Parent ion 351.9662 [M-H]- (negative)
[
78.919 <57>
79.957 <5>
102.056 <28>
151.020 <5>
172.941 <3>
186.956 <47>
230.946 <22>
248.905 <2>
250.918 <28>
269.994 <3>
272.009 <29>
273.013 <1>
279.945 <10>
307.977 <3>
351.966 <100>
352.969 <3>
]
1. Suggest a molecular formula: C11H13BrFNO4S
2. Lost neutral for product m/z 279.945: C3H4O2
3. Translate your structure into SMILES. CC(C(=O)O)N(C)S(=O)(=O)Cc1ccc(Br)c(F)c1
4. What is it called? 2-[N-methyl(4-bromo-3-fluorophenyl)methanesulfonamido]propanoic acid
5. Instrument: Bruker timsTOF Pro 2
6. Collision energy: stepped 20/40/60 eV
7. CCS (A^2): 164.8
